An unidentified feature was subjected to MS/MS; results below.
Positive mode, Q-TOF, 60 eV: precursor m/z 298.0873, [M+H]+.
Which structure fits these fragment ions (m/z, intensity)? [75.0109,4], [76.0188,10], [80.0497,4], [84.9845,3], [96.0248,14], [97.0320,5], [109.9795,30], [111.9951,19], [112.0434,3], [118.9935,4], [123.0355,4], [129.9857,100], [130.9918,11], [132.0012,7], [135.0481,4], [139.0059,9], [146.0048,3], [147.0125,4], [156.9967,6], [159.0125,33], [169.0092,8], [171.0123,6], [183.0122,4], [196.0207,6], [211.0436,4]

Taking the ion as [M+H]+, the neutral mass is 298.0873 - 1.0073 = 297.0800 Da.
Formula: C12H13ClFN5O, +2.6 ppm, RDBE 8 (one of 42 candidates at 10 ppm).
Interpretation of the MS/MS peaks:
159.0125 C6H5ClFN2+, loss of C6H9N3O
129.9857 C5H2ClFN+, loss of C7H12N4O
111.9951 C5H3ClN+, loss of C7H11FN4O
109.9795 C5HClN+, loss of C7H13FN4O
96.0248 C5H3FN+, loss of C7H11ClN4O
Cleaved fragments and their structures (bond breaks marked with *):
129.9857 *c1ncc(Cl)cc1F
111.9951 *c1cc(Cl)cnc1*
109.9795 *c1cc(Cl)cnc1*
96.0248 *c1cnc(*)c(F)c1
These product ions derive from OC1(Cn2ccnn2)CCN(c2ncc(Cl)cc2F)C1, molecular formula C12H13ClFN5O.
